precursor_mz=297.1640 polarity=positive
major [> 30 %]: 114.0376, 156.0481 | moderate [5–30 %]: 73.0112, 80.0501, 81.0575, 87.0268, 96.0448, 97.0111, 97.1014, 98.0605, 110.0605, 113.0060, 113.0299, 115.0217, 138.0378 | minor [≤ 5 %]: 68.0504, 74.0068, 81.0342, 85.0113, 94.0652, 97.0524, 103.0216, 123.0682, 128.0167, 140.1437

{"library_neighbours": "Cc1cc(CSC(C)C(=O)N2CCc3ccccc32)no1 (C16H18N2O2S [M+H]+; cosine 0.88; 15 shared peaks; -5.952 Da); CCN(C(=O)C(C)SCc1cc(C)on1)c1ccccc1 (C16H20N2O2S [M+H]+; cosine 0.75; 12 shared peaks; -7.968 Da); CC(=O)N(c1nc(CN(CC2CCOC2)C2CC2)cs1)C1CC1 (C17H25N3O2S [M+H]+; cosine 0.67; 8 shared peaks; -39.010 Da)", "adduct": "[M+H]+", "candidate_formulas": "C15H24N2O2S (+3.0 ppm), C8H21FN8OS (+8.2 ppm), C10H22F2N6S (-9.3 ppm); 22 CHNOPSFCl formulas within 10 ppm", "formula": "C15H24N2O2S", "fragments": "156.0481 C7H10NOS+; 114.0376 C5H8NS+; 110.0605 C6H8NO+; 96.0448 C5H6NO+; 80.0501 C5H6N+", "smiles": "c1(C)cc(CSC(C)C(=O)NCC2CCCCC2)no1", "instrument": "Bruker timsTOF Pro 2", "collision_energy": "40 eV", "ccs": "175.7"}
